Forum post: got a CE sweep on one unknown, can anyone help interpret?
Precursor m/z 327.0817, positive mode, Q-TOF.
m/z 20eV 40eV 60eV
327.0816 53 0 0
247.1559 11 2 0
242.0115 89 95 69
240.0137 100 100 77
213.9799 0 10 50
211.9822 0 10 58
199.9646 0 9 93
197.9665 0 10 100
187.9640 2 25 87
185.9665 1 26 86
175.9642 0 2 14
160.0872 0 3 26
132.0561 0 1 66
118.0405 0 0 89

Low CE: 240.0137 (C9H11BrN3+) most intense. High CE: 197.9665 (C6H5BrN3+) most intense.
1. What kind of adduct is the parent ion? [M+H]+
2. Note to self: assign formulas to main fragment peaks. 247.1559 C13H19N4O+; 240.0137 C9H11BrN3+; 211.9822 C7H7BrN3+; 197.9665 C6H5BrN3+; 185.9665 C5H5BrN3+; 160.0872 C9H10N3+; 132.0561 C7H6N3+; 118.0405 C6H4N3+
3. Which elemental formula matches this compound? C13H19BrN4O
4. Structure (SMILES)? O1CCN(CC2CCCN2c2ncncc2Br)CC1
5. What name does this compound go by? 4-{[1-(5-bromopyrimidin-4-yl)pyrrolidin-2-yl]methyl}morpholine
